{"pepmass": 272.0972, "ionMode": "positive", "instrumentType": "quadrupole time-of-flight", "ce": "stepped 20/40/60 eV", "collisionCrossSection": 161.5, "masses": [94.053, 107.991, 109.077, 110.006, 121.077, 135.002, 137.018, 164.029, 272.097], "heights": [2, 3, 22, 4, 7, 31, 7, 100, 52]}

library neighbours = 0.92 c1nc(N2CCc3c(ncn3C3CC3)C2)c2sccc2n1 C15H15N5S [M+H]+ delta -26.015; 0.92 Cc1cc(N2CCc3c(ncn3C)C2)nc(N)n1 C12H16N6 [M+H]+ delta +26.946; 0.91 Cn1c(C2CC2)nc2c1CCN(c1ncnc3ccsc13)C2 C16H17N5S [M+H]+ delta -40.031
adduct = [M+H]+
candidate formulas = C7H12F3N5O3 (+2.6 ppm), C13H13N5S (+2.8 ppm), C9H21NO4S2 (-4.7 ppm), C10H19F2NOS2 (+8.5 ppm); 24 CHNOPSFCl formulas within 10 ppm
formula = C13H13N5S
rdbe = 10
groups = thiophene; imidazole; pyrimidine
smiles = C1c2ncn(C)c2CCN1c1ncnc2ccsc12
